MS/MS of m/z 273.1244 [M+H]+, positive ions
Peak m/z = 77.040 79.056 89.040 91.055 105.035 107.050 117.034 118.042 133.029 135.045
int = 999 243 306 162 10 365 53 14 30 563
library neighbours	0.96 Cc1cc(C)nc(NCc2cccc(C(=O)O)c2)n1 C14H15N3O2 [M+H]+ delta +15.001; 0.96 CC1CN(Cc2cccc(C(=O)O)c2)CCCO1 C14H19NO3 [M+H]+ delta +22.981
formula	C15H16N2O3
fragments	135.045 C8H7O2+, 107.050 C7H7O+, 77.040 C6H5+
diagnostic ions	91.055 = benzyl/tropylium; 77.040 = phenyl
smiles	CCc1ncn(Cc2cccc(C(=O)O)c2)c(=O)c1C
instrument	Bruker timsTOF Pro 2
collision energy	60 eV
ccs	167.5
